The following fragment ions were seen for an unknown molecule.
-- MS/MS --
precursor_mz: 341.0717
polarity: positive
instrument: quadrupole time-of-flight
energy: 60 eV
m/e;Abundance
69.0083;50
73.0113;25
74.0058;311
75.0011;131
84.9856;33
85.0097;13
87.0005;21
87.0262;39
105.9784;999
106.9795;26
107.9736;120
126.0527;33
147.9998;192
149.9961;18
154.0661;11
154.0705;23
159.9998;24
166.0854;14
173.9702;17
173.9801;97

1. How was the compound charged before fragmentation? [M+H]+
2. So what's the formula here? C11H15F3N4OS2
3. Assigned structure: CSc1nsc(NC(=O)N(CCC(F)(F)F)C2CCC2)n1
